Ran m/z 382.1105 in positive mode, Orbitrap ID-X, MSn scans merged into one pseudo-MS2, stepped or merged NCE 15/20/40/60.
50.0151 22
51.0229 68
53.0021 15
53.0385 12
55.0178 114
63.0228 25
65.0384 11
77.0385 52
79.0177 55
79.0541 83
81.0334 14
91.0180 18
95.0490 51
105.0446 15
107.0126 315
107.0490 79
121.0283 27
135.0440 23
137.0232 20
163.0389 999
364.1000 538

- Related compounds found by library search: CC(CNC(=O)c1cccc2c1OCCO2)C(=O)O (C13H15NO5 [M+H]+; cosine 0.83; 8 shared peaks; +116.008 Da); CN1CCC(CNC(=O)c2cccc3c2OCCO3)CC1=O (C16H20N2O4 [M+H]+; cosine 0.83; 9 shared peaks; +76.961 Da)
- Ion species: [M+H]+
- What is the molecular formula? C21H19NO4S
- Best-matching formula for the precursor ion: C21H20NO4S+
- Signature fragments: 77.0385 = phenyl
- Output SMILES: O=C(NCC(O)c1ccc(-c2cccs2)cc1)c1cccc2c1OCCO2
